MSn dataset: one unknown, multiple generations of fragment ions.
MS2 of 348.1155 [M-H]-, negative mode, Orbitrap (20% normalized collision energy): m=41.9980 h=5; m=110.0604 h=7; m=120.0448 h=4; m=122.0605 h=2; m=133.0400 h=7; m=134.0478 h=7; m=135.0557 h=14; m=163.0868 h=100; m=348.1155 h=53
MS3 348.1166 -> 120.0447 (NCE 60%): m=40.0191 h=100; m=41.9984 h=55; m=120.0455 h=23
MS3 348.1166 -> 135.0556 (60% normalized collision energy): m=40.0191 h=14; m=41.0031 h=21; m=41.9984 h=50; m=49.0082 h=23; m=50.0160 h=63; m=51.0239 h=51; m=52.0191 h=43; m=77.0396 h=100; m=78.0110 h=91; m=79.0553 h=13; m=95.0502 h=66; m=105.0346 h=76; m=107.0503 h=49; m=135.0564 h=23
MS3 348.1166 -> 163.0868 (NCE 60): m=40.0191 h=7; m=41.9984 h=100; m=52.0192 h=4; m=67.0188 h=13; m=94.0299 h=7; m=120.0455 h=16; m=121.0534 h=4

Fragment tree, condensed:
C17H16F2N3O3- -(C10H10F2N2O2)-> C7H6NO-
C17H16F2N3O3- -(C10H9F2NO2)-> C7H7N2O-
C17H16F2N3O3- -(C8H5F2NO2)-> C9H11N2O-
Formula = C17H17F2N3O3
Smiles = CC(C(=O)Nc1cccc(OC(F)F)c1)n1nc2c(cc1=O)CCC2
